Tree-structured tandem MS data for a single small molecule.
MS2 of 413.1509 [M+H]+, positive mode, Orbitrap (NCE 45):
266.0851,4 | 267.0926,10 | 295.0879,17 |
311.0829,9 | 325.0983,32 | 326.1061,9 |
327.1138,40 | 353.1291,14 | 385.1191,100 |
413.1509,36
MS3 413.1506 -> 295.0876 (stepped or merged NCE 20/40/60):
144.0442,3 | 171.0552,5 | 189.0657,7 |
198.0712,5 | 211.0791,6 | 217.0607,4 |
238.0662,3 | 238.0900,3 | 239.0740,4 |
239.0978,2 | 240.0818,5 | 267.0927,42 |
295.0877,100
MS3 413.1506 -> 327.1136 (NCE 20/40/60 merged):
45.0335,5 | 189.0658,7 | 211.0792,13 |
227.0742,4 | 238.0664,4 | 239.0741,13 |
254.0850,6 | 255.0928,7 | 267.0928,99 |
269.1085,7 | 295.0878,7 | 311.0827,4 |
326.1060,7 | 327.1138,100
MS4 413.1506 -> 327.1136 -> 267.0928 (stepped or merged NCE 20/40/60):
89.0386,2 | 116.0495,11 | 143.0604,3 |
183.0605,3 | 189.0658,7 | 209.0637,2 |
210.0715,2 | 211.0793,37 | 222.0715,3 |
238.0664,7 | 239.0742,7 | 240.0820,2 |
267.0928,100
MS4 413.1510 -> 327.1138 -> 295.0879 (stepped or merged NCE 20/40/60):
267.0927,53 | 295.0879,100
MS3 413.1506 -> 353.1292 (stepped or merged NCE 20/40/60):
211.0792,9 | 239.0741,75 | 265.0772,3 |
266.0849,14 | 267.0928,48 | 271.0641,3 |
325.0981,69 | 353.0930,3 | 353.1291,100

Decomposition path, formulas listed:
C22H22FN2O5+ -(C5H10O3)-> C17H12FN2O2+
C22H22FN2O5+ -(C4H6O2)-> C18H16FN2O3+ -(C2H4O2)-> C16H12FN2O+
C22H22FN2O5+ -(C4H6O2)-> C18H16FN2O3+ -(CH4O)-> C17H12FN2O2+
C22H22FN2O5+ -(C2H4O2)-> C20H18FN2O3+
{"formula": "C22H21FN2O5", "smiles": "CCOC(=O)COc1cc(-c2ccc(F)cc2)nc2ccc(NC(=O)COC)cc12", "name": "ETHYL 2-{[2-(4-FLUOROPHENYL)-6-(2-METHOXYACETAMIDO)QUINOLIN-4-YL]OXY}ACETATE"}
